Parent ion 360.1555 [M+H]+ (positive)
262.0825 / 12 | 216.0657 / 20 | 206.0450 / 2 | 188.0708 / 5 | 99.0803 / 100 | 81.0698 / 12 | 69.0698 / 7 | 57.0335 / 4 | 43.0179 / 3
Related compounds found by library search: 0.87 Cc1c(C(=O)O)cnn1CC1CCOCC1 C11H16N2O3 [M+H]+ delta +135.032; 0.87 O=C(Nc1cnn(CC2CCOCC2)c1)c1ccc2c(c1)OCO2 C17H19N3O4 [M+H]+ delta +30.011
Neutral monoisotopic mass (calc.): 359.1481
Give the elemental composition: C18H21N3O5
Which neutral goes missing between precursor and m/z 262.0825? C6H10O
SMILES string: Cc1c(C(=O)OCC2CCOCC2)nnn1-c1ccc2c(c1)OCCO2
Instrument: Orbitrap ID-X
Energy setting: 30% (normalized)
